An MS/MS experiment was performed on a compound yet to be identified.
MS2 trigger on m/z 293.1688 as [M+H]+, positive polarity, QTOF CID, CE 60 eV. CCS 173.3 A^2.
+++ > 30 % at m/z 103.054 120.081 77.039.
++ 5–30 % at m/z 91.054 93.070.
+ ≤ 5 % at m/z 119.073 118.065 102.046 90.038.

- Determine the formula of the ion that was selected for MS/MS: C16H25N2OS+
- Neutral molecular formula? C16H24N2OS
- Structure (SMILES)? CC(C)C1CN(C(=O)C(N)Cc2ccccc2)CCS1
